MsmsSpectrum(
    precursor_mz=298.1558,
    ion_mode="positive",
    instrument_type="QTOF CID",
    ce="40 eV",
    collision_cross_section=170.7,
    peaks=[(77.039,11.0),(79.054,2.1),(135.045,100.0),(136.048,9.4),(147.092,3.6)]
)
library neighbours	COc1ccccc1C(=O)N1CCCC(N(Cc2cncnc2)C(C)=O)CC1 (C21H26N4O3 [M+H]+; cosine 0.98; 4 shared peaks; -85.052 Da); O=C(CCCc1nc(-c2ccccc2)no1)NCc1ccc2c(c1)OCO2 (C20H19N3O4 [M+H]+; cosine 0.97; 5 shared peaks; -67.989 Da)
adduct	[M+H]+
candidate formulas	C9H21ClFN7O (+1.7 ppm), C17H19N3O2 (+2.7 ppm), C9H24ClN7S (-5.8 ppm); 21 CHNOPSFCl formulas within 10 ppm
formula	C17H19N3O2
fragments	147.092 C9H11N2+; 135.045 C8H7O2+; 77.039 C6H5+
smiles	COc1ccccc1C(=O)NC1CCN(c2ccccn2)C1
